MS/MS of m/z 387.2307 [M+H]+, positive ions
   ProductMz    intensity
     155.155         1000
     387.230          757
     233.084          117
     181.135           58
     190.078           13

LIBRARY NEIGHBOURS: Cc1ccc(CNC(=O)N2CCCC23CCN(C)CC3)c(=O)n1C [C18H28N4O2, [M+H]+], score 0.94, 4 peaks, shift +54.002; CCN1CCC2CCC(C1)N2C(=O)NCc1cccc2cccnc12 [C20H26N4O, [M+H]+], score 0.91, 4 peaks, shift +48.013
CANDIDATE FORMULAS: C22H30F4O (+0.4 ppm), C20H27FN6O (+1.0 ppm), C22H36ClFS (+6.2 ppm), C16H33ClF2N4O2 (-6.7 ppm), C18H37Cl2FN2O (-8.5 ppm); 58 CHNOPSFCl formulas within 10 ppm
FORMULA: C20H27FN6O
PRECURSOR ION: C20H28FN6O+
FRAGMENTS: 233.084 C11H10FN4O+, 181.135 C10H17N2O+, 155.155 C9H19N2+
SMILES: CN1CCCC2(CCN(C(=O)NCc3ncn(Cc4cccc(F)c4)n3)C2)C1
INSTRUMENT: Bruker timsTOF Pro 2
COLLISION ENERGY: 20 eV
CCS: 188.2
